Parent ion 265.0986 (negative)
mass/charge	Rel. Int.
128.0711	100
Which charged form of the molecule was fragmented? [M-H]-. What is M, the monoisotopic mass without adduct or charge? 266.1067. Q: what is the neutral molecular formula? C13H15FN2O3. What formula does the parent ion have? C13H14FN2O3-. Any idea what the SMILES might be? O=C(O)C1CCCN(C(=O)Nc2ccccc2F)C1. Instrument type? Orbitrap ID-X. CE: stepped or merged NCE 15/20/60.
